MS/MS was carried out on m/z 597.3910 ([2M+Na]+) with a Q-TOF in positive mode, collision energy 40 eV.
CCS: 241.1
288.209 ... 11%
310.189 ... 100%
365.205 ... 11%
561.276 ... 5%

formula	C17H25N3O
